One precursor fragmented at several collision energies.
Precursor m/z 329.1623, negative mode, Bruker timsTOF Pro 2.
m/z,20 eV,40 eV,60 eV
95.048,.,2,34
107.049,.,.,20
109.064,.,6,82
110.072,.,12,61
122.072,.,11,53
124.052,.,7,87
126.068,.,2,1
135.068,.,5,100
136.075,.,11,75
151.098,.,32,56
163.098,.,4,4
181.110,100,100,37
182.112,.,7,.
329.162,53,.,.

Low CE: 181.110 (C8H13N4O-) most intense. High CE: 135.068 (C6H7N4-) most intense.
Ion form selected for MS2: [M-H]-
Formula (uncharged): C17H22N4O3
Which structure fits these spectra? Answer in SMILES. CCc1n[nH]c(C2CN(C(=O)C(OC)c3ccccc3)CCO2)n1
